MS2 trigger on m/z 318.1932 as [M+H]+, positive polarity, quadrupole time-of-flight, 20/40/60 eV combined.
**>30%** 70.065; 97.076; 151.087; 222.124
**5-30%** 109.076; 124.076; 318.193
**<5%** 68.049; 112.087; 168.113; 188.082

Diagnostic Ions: 70.065 = pyrrolinium (proline/pyrrolidine immonium)
Formula: C16H23N5O2
Smiles: n1(CCC(=O)N2CCCC2c2noc(CC)n2)nc(C)cc1C
